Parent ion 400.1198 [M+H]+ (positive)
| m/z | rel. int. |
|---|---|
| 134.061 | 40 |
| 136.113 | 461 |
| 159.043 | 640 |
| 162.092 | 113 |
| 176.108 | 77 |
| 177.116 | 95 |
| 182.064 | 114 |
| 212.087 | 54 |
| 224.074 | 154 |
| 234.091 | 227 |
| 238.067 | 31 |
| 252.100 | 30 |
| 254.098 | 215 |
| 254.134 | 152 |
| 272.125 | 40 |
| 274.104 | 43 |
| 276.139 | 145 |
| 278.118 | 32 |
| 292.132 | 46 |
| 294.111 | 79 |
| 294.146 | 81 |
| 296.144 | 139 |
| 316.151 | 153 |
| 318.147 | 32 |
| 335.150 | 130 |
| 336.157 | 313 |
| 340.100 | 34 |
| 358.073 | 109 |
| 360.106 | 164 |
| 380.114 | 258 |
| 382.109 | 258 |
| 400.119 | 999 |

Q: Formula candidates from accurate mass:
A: C12H20F3N7OS2 (+0.6 ppm), C19H20F3NO3S (+2.3 ppm), C13H22F5NO5S (-3.4 ppm); 155 CHNOPSFCl formulas within 10 ppm
Q: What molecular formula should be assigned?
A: C19H20F3NO3S
Q: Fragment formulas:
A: 382.109 C19H19F3NO2S+; 380.114 C19H20F2NO3S+; 360.106 C19H19FNO3S+; 358.073 C16H15F3NO3S+; 340.100 C19H18NO3S+; 224.074 C11H14NO2S+; 159.043 C8H6F3+
Q: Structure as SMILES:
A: CC(C)c1cccc(NC(=O)CS(=O)(=O)Cc2ccccc2C(F)(F)F)c1
Q: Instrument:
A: Bruker timsTOF Pro 2
Q: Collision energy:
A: 20 eV
Q: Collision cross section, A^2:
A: 187.9
